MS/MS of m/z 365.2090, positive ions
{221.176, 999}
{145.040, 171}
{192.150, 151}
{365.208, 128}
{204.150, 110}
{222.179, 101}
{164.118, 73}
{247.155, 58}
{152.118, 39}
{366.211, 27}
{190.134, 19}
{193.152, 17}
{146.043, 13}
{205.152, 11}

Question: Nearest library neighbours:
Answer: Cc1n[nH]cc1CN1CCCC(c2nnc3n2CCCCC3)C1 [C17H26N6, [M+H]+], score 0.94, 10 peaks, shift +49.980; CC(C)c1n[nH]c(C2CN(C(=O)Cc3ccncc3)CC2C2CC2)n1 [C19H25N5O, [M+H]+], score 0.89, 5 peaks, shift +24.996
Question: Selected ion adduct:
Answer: [M+H]+
Question: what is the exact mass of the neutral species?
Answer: 364.2012
Question: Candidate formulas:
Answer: C22H27F3O (+0.9 ppm), C20H24N6O (+1.5 ppm), C24H28O3 (-5.8 ppm), C16H30ClFN4O2 (-6.6 ppm), C12H25FN8O4 (+9.5 ppm); 43 CHNOPSFCl formulas within 10 ppm
Question: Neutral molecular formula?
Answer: C20H24N6O
Question: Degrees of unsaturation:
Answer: 12
Question: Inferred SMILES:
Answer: O=C(c1n[nH]c2ccccc12)N1CCCC(c2nnc3n2CCCCC3)C1
Question: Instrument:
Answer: Bruker timsTOF Pro 2
Question: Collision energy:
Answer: 40 eV
Question: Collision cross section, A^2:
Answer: 190.1
